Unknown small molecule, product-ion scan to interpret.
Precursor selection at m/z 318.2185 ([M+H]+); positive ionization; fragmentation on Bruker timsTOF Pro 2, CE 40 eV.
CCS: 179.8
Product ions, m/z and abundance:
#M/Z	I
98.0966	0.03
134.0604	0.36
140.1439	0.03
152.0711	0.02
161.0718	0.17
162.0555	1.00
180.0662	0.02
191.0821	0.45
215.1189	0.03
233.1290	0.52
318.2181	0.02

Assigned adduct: [M+H]+. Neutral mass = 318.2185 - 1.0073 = 317.2112 Da.
13 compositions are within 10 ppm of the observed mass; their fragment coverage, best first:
C18H27N3O2 +2.8 ppm, 99%
C13H28ClN7 +5.5 ppm, 47%
C8H25F2N9O2 +4.1 ppm, 38%
C11H24FN9O +7.7 ppm, 3%
C18H27N3O2 (+2.8 ppm, RDBE 7) gives the best fit to the product ions.
Formulas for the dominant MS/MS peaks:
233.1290 C13H17N2O2+, loss of piperidine (C5H11N)
191.0821 C10H11N2O2+, loss of C8H17N
162.0555 C9H8NO2+, loss of C9H20N2
161.0718 C9H9N2O+, loss of C9H19NO
140.1439 C9H18N+, loss of C9H10N2O2
134.0604 C8H8NO+, loss of C10H20N2O
Cleaved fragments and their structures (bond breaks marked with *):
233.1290 *CC(C)CNC(=O)c1cc2c(cn1)OCCC2
191.0821 *CNC(=O)c1cc2c(cn1)OCCC2
162.0555 *C(=O)c1cc2c(cn1)OCCC2
140.1439 *CC(C)CN1CCCCC1
Structure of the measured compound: N-[2-methyl-3-(piperidin-1-yl)propyl]-2H,3H,4H-pyrano[2,3-c]pyridine-6-carboxamide, C18H27N3O2, CC(CNC(=O)c1cc2c(cn1)OCCC2)CN1CCCCC1.
